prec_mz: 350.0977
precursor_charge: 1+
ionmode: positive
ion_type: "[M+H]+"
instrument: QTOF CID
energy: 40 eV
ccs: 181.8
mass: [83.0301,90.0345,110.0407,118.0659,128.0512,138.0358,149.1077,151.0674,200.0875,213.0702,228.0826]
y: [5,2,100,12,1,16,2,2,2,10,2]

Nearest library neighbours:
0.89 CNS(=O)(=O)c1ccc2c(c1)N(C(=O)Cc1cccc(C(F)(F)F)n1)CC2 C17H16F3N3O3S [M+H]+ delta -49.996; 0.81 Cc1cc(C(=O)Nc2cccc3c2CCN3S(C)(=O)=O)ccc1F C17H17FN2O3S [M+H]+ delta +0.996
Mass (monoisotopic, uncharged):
349.0896
Formulas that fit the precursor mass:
C16H16FN3O3S (+2.2 ppm), C12H15N9S2 (+3.6 ppm), C8H12F5N7O3 (-5.0 ppm), C13H12FN7O4 (-8.8 ppm), C13H17F6NOS (-8.8 ppm); 99 CHNOPSFCl formulas within 10 ppm
Which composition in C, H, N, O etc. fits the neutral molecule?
C16H16FN3O3S
Fragment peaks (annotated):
138.0358 C7H5FNO+; 110.0407 C6H5FN+
If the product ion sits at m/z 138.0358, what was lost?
C9H12N2O2S
Enter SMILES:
CNS(=O)(=O)c1ccc2c(c1)N(C(=O)Cc1ncccc1F)CC2
